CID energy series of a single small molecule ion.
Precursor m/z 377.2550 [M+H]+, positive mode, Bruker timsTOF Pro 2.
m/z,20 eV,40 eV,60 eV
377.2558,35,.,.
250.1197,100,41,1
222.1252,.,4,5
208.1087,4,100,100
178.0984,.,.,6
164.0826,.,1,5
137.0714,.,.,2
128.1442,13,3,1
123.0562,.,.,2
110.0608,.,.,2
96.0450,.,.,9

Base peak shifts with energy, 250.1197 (C12H16N3O3+) first, then 208.1087 (C10H14N3O2+) at the top of the ramp.
Q: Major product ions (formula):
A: 250.1197 C12H16N3O3+, 208.1087 C10H14N3O2+, 128.1442 C8H18N+
Q: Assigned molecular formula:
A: C20H32N4O3
Q: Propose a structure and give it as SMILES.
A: CCC1CCCN(C(=O)CCc2c(C)nc(N3CCOCC3)[nH]c2=O)CC1
